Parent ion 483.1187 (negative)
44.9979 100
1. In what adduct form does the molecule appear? [M+HCOO]-
2. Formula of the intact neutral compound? C21H19ClN6O3
3. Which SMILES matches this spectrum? O=C(COc1ccc(Cl)cc1)N1CCN(c2ccc3nnc(-c4ccco4)n3n2)CC1
4. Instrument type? Orbitrap ID-X
5. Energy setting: 20% (normalized)
